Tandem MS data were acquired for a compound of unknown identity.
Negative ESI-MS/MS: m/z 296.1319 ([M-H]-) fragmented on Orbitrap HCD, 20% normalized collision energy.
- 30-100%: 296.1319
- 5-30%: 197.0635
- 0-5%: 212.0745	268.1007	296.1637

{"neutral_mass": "297.1399", "formula": "C15H23NO3S", "rdbe": "5", "groups": "alcohol; sulfonamide; benzene ring", "smiles": "CC(C)(C)c1ccc(S(=O)(=O)NCC2(O)CCC2)cc1"}
